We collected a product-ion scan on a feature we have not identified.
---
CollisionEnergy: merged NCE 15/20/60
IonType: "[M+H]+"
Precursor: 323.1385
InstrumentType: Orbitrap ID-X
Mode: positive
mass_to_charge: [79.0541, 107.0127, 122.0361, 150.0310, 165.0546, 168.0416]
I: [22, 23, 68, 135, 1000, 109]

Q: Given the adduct [M+H]+, what is the neutral mass? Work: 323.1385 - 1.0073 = 322.1312 Da.
Only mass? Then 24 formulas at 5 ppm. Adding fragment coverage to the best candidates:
C9H16F2N8O3 -0.4 ppm, 92%
C19H18N2O3 -1.6 ppm, 92%
C14H21F3N2OS -4.5 ppm, 93%
Coverage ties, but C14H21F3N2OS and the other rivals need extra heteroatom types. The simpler C19H18N2O3 is right (-1.6 ppm; RDBE 12).
Key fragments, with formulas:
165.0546 C9H9O3+, loss of C10H10N2
150.0310 C8H6O3+, loss of C11H13N2
122.0361 C7H6O2+, loss of C12H13N2O
The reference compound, c1cccc(-n2cccc2)c1NC(=O)c1c(OC)cccc1OC, has the formula C19H18N2O3.
